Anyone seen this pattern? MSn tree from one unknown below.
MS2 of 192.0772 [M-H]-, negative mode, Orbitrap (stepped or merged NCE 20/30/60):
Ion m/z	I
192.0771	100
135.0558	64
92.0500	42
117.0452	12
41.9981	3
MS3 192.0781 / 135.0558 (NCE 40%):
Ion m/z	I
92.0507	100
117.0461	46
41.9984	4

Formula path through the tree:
C9H10N3O2-, minus C2H3NO gives C7H7N2O-
Q: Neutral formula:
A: C9H11N3O2
Q: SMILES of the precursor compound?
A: NCC(=O)Nc1ccc(C(N)=O)cc1
Q: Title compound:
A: 4-(2-aminoacetamido)benzamide
